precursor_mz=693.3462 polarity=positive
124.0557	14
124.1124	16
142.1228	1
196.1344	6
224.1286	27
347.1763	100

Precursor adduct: [2M+H]+
From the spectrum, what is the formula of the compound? C19H23FN2O3
For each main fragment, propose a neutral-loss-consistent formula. 347.1763 C19H24FN2O3+; 224.1286 C12H18NO3+; 124.1124 C8H14N+
Sum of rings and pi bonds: 9
Inferred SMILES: O=C(C1CC(=O)N(c2ccc(F)cc2)C1)N1CCC(C2(O)CC2)CC1
Name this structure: 1-(4-fluorophenyl)-4-[4-(1-hydroxycyclopropyl)piperidine-1-carbonyl]pyrrolidin-2-one
Which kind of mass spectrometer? Bruker timsTOF Pro 2
Energy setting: stepped 20/40/60 eV
CCS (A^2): 260.0
